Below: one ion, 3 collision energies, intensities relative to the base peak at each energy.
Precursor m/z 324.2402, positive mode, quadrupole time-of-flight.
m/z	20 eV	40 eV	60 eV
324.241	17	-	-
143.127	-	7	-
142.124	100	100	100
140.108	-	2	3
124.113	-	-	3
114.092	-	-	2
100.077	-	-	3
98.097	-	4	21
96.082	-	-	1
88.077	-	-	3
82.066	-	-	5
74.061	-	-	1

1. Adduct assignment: [M+H]+
2. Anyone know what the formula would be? C16H29N5O2
3. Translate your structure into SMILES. Cc1n[nH]c(C)c1NC(=O)CN(C)CC1CCN(CCO)CC1
4. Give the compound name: N-(3,5-dimethyl-1H-pyrazol-4-yl)-2-({[1-(2-hydroxyethyl)piperidin-4-yl]methyl}(methyl)amino)acetamide
